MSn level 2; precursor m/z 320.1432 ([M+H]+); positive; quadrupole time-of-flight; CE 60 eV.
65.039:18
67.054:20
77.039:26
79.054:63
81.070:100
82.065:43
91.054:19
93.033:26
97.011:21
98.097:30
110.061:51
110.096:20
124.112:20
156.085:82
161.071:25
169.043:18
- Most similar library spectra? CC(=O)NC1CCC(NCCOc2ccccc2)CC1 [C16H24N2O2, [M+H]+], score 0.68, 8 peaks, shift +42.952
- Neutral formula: C16H21N3O2S
- Ring/double-bond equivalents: 8
- SMILES: O=C1NC2CCCCC2CC1Sc1nc(O)cc(C2CC2)n1
